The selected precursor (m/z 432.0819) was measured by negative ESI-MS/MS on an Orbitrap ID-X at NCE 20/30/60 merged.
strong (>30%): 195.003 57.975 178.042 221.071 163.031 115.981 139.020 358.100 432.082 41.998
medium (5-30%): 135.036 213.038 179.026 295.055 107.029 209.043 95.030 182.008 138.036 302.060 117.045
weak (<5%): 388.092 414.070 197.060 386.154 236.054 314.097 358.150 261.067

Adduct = [M-H]-
Formula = C23H16FN3O3S
Smiles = O=C(CSc1nnc(-c2cccc(F)c2)o1)Nc1ccccc1C(=O)c1ccccc1
Name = N-(2-benzoylphenyl)-2-[[5-(3-fluorophenyl)-1,3,4-oxadiazol-2-yl]sulfanyl]acetamide
